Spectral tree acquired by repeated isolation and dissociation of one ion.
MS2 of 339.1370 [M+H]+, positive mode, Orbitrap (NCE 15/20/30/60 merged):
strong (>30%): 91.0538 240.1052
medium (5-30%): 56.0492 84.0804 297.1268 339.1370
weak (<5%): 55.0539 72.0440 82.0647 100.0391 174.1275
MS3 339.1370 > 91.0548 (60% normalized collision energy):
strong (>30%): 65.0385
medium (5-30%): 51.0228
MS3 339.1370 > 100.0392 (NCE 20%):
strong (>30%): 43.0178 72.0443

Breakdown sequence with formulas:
C16H23N2O4S+ -(C9H16N2O4S)-> C7H7+
C16H23N2O4S+ -(C12H17NO2S)-> C4H6NO2+
Elemental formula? C16H22N2O4S. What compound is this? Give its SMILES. c1ccccc1CS(=O)(=O)C1CCN(C(=O)CNC(C)=O)CC1.
